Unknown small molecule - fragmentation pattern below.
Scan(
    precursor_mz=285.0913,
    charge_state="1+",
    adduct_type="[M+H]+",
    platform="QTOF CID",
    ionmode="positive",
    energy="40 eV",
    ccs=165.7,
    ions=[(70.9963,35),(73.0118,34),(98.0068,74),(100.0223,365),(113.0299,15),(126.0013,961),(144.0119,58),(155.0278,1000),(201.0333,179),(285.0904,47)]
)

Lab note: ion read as [M+H]+, so M = 285.0913 - 1.0073 = 284.0840 Da.
40 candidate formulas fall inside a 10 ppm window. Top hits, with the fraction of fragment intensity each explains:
C12H16N2O4S +3.3 ppm, 81%
C10H13FN6OS -5.4 ppm, 74%
C7H14F2N6O2S -9.4 ppm, 76%
Best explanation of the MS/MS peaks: C12H16N2O4S (+3.3 ppm, RDBE 6).
Observed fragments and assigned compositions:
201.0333 C7H9N2O3S+, loss of C5H8O
155.0278 C6H7N2OS+, loss of C6H10O3
126.0013 C5H4NOS+, loss of C7H13NO3
100.0223 C4H6NS+, loss of C8H11NO4
98.0068 C4H4NS+, loss of C8H13NO4
Substructure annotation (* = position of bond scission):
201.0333 *N(CC(=O)O)C(=O)c1scnc1C
155.0278 *CN(*)C(=O)c1scnc1C
126.0013 *C(=O)c1scnc1C
100.0223 *c1scnc1C
Our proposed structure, Cc1ncsc1C(=O)N(CC(=O)O)C1CCOCC1, matches the formula C12H16N2O4S.
